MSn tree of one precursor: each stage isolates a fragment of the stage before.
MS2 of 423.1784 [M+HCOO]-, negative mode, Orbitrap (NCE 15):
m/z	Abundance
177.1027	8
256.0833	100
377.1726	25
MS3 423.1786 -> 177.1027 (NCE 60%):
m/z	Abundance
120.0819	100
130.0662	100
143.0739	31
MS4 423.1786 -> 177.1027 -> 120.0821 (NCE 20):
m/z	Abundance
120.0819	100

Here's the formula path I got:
C21H23N6O4- -(C11H10N4O3)-> C10H13N2O- -(C2H3NO)-> C8H10N-
Q: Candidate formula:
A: C20H22N6O2
Q: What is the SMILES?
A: Cc1cccc(C)c1NC(=O)CNC(=O)NCc1ccnc(-n2ccnc2)c1
